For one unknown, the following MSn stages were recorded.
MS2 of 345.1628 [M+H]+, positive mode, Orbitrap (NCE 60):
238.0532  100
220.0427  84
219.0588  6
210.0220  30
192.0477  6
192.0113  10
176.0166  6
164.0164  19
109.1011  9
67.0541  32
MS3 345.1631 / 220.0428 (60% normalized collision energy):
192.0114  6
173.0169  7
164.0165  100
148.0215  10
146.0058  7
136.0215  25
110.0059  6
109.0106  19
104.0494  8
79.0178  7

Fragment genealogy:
C19H25N2O2S+, minus C8H15N gives C11H10NO2S+
1. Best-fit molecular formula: C19H24N2O2S
2. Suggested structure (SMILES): CCn1ccc2sc(C)c(C(=O)NCCC3=CCCCC3)c2c1=O
3. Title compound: N-[2-(CYCLOHEX-1-EN-1-YL)ETHYL]-5-ETHYL-2-METHYL-4-OXO-4H,5H-THIENO[3,2-C]PYRIDINE-3-CARBOXAMIDE
